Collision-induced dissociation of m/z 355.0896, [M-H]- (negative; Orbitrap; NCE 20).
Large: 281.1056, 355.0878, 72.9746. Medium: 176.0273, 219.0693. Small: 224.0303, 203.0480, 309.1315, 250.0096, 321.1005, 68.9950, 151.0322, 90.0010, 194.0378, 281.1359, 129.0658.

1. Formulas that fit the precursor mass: C14H15ClF2N6O (+1.4 ppm), C14H20N4O3S2 (-2.3 ppm), C14H18ClFN6S (-4.9 ppm), C12H21ClN2O8 (-5.0 ppm); 57 CHNOPSFCl formulas within 5 ppm
2. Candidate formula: C14H20N4O3S2
3. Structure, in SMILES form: Cc1sc2nc(SCC(=O)NCCOCCO)nc(N)c2c1C
